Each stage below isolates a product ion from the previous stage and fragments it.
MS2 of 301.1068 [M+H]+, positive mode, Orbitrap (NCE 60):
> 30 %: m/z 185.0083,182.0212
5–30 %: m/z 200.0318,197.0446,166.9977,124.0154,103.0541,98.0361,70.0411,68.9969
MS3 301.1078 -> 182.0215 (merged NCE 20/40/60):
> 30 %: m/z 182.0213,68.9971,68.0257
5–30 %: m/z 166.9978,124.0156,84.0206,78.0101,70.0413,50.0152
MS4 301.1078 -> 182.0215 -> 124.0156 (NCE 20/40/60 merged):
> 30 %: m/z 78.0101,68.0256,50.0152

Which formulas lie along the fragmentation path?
C17H17O5+ -(C9H11)-> C8H6O5+ -(C2H2O2)-> C6H4O3+
FORMULA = C17H16O5
CLASS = Cinnamylphenols
SMILES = COc1cc(O)c(O)c(OC)c1C(=O)C=Cc1ccccc1
